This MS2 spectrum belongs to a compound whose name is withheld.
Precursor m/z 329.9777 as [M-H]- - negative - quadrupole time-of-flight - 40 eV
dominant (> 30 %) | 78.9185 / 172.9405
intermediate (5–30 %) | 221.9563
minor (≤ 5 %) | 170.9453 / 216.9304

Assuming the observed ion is [M-H]-, M is 329.9777 + 1.0073 = 330.9850 Da.
The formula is C12H11BrFNO4 (-1.7 ppm, RDBE 7).
Working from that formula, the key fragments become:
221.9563 C9H5BrNO-, loss of C3H5FO3
172.9405 C6H3BrF-, loss of C6H7NO4
78.9185 Br-, loss of C12H10FNO4; bromide
Each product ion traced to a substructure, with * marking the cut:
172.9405 *c1cc(Br)ccc1F
Record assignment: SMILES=O=C(O)C1COCCN1C(=O)c1cc(Br)ccc1F; formula=C12H11BrFNO4
Chiral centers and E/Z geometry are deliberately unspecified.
